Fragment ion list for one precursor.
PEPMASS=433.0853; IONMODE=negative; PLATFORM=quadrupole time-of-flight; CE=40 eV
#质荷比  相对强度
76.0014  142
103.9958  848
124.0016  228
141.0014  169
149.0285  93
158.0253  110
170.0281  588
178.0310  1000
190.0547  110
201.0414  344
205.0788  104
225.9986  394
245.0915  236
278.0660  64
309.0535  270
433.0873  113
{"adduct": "[M-H]-", "formula": "C18H18F4N2O4S", "smiles": "COc1ccc(CN(C)S(=O)(=O)c2ccc(C(=O)NCC(F)(F)F)cc2)cc1F"}
